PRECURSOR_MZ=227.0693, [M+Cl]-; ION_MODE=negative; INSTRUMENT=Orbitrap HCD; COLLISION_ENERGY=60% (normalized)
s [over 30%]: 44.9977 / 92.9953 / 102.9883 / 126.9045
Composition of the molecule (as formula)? C8H16O5. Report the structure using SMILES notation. CC(O)CC1OCC(O)C(O)C1O. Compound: Pro-xylane.
